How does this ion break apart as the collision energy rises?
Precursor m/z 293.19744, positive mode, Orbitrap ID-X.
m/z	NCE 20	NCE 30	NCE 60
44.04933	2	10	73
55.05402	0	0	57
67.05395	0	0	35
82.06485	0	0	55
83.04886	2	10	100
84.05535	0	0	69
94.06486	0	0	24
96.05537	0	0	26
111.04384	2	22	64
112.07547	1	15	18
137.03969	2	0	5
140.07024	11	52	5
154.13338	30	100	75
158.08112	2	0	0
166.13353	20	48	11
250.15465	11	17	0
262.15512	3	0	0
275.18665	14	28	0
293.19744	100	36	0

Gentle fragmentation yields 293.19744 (C15H25N4O2+) as the main ion, while stronger fragmentation makes 83.04886 (C5H7O+) the main ion.
Adduct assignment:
[M+H]+
Annotated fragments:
275.18665 C15H23N4O+, 250.15465 C13H20N3O2+, 166.13353 C9H16N3+, 154.13338 C8H16N3+, 140.07024 C7H10NO2+, 112.07547 C6H10NO+, 111.04384 C6H7O2+, 96.05537 C4H6N3+
Write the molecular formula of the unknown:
C15H24N4O2
Structural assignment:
CC(C)CCn1ccc(NC(=O)C23CNCC2COC3)n1
